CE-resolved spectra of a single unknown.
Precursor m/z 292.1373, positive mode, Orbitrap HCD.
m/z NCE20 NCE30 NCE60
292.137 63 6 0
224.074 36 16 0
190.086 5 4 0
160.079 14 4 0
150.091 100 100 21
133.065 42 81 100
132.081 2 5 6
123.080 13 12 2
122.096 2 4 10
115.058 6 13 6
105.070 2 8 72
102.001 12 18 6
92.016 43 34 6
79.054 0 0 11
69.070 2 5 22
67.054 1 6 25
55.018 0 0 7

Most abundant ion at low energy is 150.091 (C9H12NO+); at high energy it is 133.065 (C9H9O+).
Q: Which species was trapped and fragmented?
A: [M+H-H2O]+
Q: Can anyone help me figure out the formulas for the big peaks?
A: 224.074 C11H14NO2S+, 160.079 C7H14NOS+, 150.091 C9H12NO+, 133.065 C9H9O+, 123.080 C8H11O+, 115.058 C6H11S+, 105.070 C8H9+, 102.001 C3H4NOS+
Q: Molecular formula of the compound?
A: C16H23NO3S
Q: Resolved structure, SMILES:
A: c1cc2c(o1)CCCC2(O)CNC(=O)CSC1CCCC1
